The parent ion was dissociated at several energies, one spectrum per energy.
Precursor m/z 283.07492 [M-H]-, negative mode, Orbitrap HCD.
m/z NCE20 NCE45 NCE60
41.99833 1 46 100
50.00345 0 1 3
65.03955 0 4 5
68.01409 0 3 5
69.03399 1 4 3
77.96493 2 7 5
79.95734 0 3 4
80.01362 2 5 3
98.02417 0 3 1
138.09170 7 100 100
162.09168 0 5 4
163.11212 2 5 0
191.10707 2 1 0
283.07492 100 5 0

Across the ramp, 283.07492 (C12H15N2O4S-) is the base peak at the low end and 41.99833 (CNO-) at the high end.
1. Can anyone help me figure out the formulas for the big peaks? 138.09170 C8H12NO-; 41.99833 CNO-
2. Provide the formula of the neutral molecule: C12H16N2O4S
3. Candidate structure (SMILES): O=C(NS(=O)(=O)Cc1ccon1)C1CC2CCC1C2
